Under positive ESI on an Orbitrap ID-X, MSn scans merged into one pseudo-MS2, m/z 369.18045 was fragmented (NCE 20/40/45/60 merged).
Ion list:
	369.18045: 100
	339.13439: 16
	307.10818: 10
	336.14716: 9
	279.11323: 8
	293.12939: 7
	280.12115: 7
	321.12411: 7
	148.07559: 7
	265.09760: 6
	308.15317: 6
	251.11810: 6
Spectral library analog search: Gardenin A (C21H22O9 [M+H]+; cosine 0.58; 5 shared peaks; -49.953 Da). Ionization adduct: [M+H]+. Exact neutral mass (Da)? 368.1736. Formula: C21H24N2O4. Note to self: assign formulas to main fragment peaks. 339.13439 C19H19N2O4+, 336.14716 C20H20N2O3+, 307.10818 C18H15N2O3+. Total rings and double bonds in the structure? 11. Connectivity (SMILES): CCOc1ccc(-c2cn(C)nc2-c2cc(OC)c(OC)c(OC)c2)cc1. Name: Tubulin inhibitor 1.
